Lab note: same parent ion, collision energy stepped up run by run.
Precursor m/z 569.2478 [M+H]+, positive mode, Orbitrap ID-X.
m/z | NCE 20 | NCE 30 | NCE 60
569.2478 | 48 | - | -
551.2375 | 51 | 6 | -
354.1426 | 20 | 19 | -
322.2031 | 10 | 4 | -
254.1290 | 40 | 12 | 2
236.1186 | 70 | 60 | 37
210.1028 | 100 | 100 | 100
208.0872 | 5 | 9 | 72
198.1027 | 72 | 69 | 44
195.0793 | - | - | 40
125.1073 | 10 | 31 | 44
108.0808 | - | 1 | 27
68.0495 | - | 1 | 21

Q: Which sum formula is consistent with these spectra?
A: C29H31F3N6O3
Q: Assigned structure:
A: O=C(NCC(=O)N1CCC(NC2CCC(O)(c3ccc(-c4ncccn4)cn3)CC2)C1)c1cccc(C(F)(F)F)c1
